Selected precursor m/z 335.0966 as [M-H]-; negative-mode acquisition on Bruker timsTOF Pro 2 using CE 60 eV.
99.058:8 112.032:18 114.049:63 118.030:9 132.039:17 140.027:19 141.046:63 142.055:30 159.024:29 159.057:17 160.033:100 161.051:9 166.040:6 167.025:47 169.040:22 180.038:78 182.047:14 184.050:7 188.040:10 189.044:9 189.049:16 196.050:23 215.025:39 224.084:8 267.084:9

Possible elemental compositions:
C7H16ClF3N8O2 (+0.6 ppm), C15H14F2N4O3 (+1.4 ppm), C15H23ClFO3P (-5.5 ppm), C16H23Cl2FO2 (-6.1 ppm), C8H19F2N4O6P (+8.5 ppm); 84 CHNOPSFCl formulas within 10 ppm
From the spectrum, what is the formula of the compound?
C15H14F2N4O3
Formula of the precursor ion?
C15H13F2N4O3-
Structure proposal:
O=C1CN(C(=O)c2c[nH]nc2-c2cccc(OC(F)F)c2)CCN1
